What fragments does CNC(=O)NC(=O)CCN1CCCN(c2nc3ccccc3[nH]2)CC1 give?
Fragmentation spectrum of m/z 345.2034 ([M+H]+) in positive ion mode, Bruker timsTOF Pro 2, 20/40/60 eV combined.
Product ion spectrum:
mz,Abund [%]
96.0815,7
113.0716,7
119.0609,5
133.0659,5
134.0720,11
146.0720,25
160.0877,21
172.0872,6
174.1034,40
212.1186,6
229.1453,27
314.1616,100
345.2039,10
Collision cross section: 180.6
